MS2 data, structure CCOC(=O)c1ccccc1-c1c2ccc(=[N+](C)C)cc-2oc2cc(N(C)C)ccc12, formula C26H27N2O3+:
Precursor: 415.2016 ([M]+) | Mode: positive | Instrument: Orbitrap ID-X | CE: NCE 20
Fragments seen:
415.2019 [100]
387.1705 [2]
119.0850 [35]
